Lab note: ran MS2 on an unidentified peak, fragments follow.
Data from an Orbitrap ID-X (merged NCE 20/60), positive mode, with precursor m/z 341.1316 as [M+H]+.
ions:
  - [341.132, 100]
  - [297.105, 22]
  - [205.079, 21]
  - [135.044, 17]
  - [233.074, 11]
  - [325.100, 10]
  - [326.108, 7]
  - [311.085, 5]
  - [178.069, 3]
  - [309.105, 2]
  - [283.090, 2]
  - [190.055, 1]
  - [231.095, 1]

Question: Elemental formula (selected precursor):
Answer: C19H21N2O2S+
Question: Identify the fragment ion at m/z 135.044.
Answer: C8H7O2+
Question: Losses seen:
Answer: CH3 (a methyl radical) to 326.108
Question: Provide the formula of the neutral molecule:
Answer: C19H20N2O2S
Question: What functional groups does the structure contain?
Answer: ketone, methoxy, aniline nitrogen, benzene ring, pyridine, thiophene
Question: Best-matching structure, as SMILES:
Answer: s1c(C(=O)c2ccc(OC)cc2)c(N)c2c(C)c(CC)c(C)nc12
